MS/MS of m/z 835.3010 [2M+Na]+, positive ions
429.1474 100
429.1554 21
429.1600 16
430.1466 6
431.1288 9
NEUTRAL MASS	406.1562
FORMULA	C20H26N2O5S
RDBE	9
SMILES	CS(=O)(=O)CC1(CC(=O)N2CCC3(CC2)CNC(=O)c2ccccc2O3)CC1
INSTRUMENT	Bruker timsTOF Pro 2
COLLISION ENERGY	20 eV
CCS	275.4
